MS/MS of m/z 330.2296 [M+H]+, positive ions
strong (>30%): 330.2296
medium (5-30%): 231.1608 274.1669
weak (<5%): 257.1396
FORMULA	C18H27N5O
FRAGMENTS	274.1669 C14H20N5O+; 231.1608 C13H19N4+
SMILES	CC(C)(C)NC(=O)N1CC2CN(c3ccc(C4CC4)nn3)CC2C1
INSTRUMENT	Orbitrap ID-X
COLLISION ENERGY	NCE 20%
